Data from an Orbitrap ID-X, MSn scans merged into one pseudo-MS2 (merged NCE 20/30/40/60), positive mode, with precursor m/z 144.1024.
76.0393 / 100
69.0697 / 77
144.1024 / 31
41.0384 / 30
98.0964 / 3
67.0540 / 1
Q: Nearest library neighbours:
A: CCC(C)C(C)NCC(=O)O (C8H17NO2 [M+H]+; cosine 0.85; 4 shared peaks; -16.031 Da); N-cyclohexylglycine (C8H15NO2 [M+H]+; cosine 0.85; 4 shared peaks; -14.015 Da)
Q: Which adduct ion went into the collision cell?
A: [M+H]+
Q: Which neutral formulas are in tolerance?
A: C7H13NO2 (+3.5 ppm)
Q: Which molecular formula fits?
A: C7H13NO2
Q: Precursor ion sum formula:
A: C7H14NO2+
Q: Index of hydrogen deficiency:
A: 2
Q: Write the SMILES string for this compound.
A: O=C(O)CNC1CCCC1
Q: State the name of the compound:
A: 2-(cyclopentylamino)acetic acid
